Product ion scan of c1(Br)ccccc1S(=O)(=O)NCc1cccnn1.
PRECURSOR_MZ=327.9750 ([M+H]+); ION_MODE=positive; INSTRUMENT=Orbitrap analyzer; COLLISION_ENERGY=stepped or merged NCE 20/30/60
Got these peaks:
strong (>30%): 108.0552 [C5H6N3+] 327.9750 [C11H11BrN3O2S+]
medium (5-30%): 53.0383 54.0336 94.0410 109.0631 [C5H7N3+] 172.9598 182.9553
